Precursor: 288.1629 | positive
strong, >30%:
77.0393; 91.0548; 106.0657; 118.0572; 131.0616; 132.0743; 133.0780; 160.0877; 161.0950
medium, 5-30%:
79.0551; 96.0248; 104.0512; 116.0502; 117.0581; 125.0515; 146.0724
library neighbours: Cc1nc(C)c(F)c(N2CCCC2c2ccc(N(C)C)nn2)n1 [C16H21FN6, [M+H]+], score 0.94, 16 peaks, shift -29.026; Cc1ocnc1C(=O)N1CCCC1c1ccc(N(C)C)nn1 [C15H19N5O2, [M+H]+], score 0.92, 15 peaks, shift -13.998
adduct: [M+H]+
formula: C15H18FN5
fragments: 160.0877 C9H10N3+, 133.0780 C8H9N2+, 131.0616 C8H7N2+
smiles: CN(C)c1ccc(C2CCCN2c2ncccc2F)nn1
instrument: Bruker timsTOF Pro 2
collision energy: 60 eV
ccs: 162.4
